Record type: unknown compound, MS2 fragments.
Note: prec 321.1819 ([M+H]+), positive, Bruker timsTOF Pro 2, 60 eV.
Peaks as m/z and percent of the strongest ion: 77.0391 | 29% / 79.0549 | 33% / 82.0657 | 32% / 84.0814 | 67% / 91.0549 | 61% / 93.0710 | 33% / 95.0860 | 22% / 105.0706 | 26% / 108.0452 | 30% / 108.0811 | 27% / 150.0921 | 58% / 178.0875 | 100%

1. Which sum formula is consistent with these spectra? C17H24N2O4
2. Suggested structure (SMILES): CC1(C)CCc2onc(C(=O)N3CCCCC3CC(=O)O)c2C1
